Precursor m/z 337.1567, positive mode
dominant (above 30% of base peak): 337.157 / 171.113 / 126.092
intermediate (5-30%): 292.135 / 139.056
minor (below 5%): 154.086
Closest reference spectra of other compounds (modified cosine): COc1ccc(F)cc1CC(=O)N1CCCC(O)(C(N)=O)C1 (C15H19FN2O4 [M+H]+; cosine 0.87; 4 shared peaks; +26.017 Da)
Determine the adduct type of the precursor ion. [M+H]+
From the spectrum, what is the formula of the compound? C17H21FN2O4
Contained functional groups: amide, methoxy, benzene ring, pyrrolidine, aryl fluoride
2D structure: C(N)(=O)C12CCOCC1CN(C(=O)Cc1ccc(OC)c(F)c1)C2
Instrument: Bruker timsTOF Pro 2
Energy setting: 20 eV
CCS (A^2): 180.3
